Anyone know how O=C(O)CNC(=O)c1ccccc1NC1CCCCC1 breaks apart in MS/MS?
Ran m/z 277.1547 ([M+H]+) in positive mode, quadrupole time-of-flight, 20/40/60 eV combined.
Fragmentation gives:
strong (>30%): 120.045 184.113 202.123
medium (5-30%): 92.050 156.081 195.077 277.155
weak (<5%): 143.074
